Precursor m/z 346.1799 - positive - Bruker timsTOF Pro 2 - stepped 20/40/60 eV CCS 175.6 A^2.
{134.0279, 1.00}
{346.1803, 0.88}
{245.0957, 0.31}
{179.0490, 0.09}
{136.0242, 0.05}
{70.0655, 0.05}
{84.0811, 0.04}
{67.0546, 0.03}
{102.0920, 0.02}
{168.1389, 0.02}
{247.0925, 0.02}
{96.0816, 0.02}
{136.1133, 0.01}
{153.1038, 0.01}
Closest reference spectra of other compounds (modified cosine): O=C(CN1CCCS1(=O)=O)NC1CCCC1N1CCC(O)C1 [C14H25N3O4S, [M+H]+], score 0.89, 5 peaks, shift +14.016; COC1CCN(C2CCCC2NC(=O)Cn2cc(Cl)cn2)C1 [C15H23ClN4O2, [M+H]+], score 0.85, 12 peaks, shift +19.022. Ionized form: [M+H]+. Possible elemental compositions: C15H27N3O4S (+1.1 ppm), C16H23N7S (-2.7 ppm), C9H28N7O3PS (+4.1 ppm); 46 CHNOPSFCl formulas within 10 ppm. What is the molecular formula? C15H27N3O4S. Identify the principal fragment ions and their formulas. 245.0957 C10H17N2O3S+, 134.0279 C4H8NO2S+, 70.0655 C4H8N+. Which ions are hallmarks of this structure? 70.0655 = pyrrolinium (proline/pyrrolidine immonium). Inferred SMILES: COC1CCN(C2CCCC2NC(=O)CN2CCCS2(=O)=O)C1.
